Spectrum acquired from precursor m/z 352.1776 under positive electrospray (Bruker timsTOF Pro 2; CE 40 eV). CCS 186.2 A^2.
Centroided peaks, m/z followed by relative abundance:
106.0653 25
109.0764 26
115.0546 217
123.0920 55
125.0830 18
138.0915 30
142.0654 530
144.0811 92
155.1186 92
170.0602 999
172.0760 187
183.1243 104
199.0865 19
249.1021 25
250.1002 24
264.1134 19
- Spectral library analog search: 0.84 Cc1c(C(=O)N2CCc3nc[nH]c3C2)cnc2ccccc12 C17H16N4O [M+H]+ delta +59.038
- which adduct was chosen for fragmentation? [M+H]+
- Uncharged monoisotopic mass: 351.1695
- Possible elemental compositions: C13H27Cl2N7 (-0.5 ppm), C19H21N5O2 (+2.3 ppm), C13H25F4NO5 (+9.8 ppm); 40 CHNOPSFCl formulas within 10 ppm
- What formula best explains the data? C19H21N5O2
- Molecular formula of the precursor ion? C19H22N5O2+
- Translate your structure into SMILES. COCCn1nnc2c1CCN(C(=O)c1cnc3ccccc3c1C)C2
